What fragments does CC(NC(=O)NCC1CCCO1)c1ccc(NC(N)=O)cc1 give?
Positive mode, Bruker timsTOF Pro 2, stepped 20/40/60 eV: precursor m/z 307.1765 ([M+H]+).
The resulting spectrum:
mz, Abund
77.0389, 0.068
85.0651, 0.152
93.0575, 0.057
102.0917, 0.495
103.0546, 0.137
120.0810, 1.000
145.0975, 0.043
163.0869, 0.527
